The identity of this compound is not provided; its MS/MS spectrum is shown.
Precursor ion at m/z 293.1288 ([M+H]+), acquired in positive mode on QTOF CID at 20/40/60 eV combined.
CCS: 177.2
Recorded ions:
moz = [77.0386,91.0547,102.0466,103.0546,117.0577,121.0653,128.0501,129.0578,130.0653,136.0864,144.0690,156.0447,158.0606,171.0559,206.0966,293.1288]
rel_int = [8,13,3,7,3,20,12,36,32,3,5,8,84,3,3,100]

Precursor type [M+H]+; M(neutral) = 293.1288 - 1.0073 = 292.1215 Da.
Accurate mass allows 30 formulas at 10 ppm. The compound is C18H16N2O2 (+1.2 ppm, 12 rings plus double bonds).
Major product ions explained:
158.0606 C10H8NO+, loss of C8H9NO
156.0447 C10H6NO+, loss of C8H11NO
130.0653 C9H8N+, loss of C9H9NO2
129.0578 C9H7N+, loss of C9H10NO2
128.0501 C9H6N+, loss of C9H11NO2
121.0653 C8H9O+, loss of C10H8N2O
91.0547 C7H7+, loss of C11H10N2O2; benzyl/tropylium
The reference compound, c1(CNC(=O)c2cccc3ncccc23)cccc(OC)c1, has the formula C18H16N2O2.
